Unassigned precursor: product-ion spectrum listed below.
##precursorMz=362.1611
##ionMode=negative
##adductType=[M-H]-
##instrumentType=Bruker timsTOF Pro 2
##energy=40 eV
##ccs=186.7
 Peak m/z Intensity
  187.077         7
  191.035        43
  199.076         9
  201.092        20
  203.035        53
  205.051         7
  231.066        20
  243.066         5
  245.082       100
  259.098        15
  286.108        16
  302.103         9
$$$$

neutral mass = 363.1682
fragments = 245.082 C14H13O4-, 201.092 C13H13O2-, 191.035 C10H7O4-
formula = C19H25NO6
rdbe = 8
groups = lactone; amide; phenol; methoxy; benzene ring
name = N-ethoxy-6-(4-hydroxy-6-methoxy-7-methyl-3-oxo-1,3-dihydro-2-benzofuran-5-yl)-4-methylhex-4-enamide
smiles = c1(OC)c(C)c2c(c(O)c1CC=C(C)CCC(=O)NOCC)C(=O)OC2
